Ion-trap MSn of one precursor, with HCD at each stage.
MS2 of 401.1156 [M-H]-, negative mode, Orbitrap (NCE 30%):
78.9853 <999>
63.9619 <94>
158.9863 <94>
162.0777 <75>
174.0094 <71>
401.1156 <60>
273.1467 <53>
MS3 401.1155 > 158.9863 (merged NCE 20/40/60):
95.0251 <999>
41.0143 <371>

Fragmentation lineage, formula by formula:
C18H20F3N2O3S- -(C14H17F3)-> C4H3N2O3S-
1. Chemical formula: C18H21F3N2O3S
2. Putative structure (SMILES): CC(c1nc(C2(c3cccc(C(F)(F)F)c3)CCCCC2)no1)S(C)(=O)=O
3. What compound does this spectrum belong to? 5-(1-methanesulfonylethyl)-3-{1-[3-(trifluoromethyl)phenyl]cyclohexyl}-1,2,4-oxadiazole
